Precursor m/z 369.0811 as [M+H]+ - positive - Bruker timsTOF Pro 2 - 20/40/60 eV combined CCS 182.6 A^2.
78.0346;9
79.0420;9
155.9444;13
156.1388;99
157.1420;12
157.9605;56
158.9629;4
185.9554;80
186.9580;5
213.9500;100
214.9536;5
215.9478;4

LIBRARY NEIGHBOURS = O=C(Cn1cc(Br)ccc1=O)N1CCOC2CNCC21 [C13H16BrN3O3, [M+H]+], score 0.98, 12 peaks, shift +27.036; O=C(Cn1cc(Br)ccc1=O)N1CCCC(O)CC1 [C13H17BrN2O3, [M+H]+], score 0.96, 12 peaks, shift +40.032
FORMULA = C16H21BrN2O3
FRAGMENTS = 213.9500 C7H5BrNO2+; 185.9554 C6H5BrNO+; 157.9605 C5H5BrN+; 156.1388 C9H18NO+; 155.9444 C5H3BrN+
GROUPS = amide, pyridine, pyrrolidine, aryl bromide
SMILES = CCOC1CC2(CCN(C(=O)Cn3cc(Br)ccc3=O)C2)C1
NAME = 5-bromo-1-(2-{2-ethoxy-6-azaspiro[3.4]octan-6-yl}-2-oxoethyl)-1,2-dihydropyridin-2-one
